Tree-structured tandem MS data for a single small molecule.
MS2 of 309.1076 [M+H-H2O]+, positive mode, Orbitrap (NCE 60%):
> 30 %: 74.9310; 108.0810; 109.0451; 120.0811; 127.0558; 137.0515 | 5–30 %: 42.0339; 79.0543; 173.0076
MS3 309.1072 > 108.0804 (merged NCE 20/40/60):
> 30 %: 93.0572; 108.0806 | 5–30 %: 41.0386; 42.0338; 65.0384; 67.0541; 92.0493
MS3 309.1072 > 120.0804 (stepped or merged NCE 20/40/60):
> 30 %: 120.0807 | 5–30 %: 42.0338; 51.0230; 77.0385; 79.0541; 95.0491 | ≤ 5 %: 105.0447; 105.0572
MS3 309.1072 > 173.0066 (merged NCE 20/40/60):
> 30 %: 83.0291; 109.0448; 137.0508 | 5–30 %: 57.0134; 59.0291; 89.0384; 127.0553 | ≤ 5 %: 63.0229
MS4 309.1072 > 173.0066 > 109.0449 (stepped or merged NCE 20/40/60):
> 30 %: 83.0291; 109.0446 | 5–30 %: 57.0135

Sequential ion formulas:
C15H18FN2O2S+ -(C8H8FNO2S)-> C7H10N+
C15H18FN2O2S+ -(C7H8FNO2S)-> C8H10N+
C15H18FN2O2S+ -(C8H12N2)-> C7H6FO2S+ -(O2S)-> C7H6F+
Write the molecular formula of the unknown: C15H19FN2O3S
Any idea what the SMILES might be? Cc1cc(S(=O)(=O)NCCC(O)c2cccn2C)ccc1F
